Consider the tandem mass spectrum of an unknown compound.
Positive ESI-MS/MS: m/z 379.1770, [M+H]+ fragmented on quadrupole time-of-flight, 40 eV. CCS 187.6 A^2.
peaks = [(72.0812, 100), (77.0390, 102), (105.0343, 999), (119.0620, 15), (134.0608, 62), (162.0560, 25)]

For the [M+H]+ case the neutral comes to 379.1770 - 1.0073 = 378.1697 Da.
10 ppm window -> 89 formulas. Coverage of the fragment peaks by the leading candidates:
C14H22N10OS -0.4 ppm, 100%
C21H22N4O3 +1.4 ppm, 100%
C18H23FN4O4 -1.6 ppm, 100%
C11H20F2N10O3 +2.5 ppm, 100%
Candidate C21H22N4O3 preferred (+1.4 ppm, RDBE 13); candidates such as C14H22N10OS achieve the same coverage only with more heteroatom kinds.
Reading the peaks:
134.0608 C8H8NO+, loss of C13H15N3O2
105.0343 C7H5O+, loss of C14H18N4O2; benzoyl
77.0390 C6H5+, loss of C15H18N4O3; phenyl
72.0812 C4H10N+, loss of C17H13N3O3
Identified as CC(C)C(NC(=O)CNC(=O)c1ccccc1)c1nc(-c2ccccc2)no1 (molecular formula C21H22N4O3).
The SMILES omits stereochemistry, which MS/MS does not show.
